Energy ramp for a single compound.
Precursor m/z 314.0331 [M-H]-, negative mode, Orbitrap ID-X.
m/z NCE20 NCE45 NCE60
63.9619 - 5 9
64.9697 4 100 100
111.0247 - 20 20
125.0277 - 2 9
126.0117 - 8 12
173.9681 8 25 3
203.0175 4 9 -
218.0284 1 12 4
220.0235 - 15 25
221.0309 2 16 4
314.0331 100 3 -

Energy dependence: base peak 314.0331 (C13H13FNO3S2-) at low CE -> 64.9697 (HO2S-) at high CE.
Determine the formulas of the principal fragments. 173.9681 C5H4NO2S2-; 111.0247 C6H4FO-; 64.9697 HO2S-
Identify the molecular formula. C13H14FNO3S2
SMILES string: CCOc1ccc(S(=O)(=O)NCc2ccsc2)cc1F
